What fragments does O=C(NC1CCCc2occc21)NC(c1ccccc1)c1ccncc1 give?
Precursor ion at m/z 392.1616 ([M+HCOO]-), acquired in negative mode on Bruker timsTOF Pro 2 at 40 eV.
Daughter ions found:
  peak 77.040 I=9
  peak 78.034 I=100
  peak 92.050 I=5
  peak 93.045 I=3
  peak 102.035 I=36
  peak 103.030 I=4
  peak 104.051 I=57
  peak 134.063 I=11
  peak 183.093 I=39
  peak 207.079 I=22
  peak 209.072 I=76
  peak 226.097 I=10
  peak 346.155 I=22
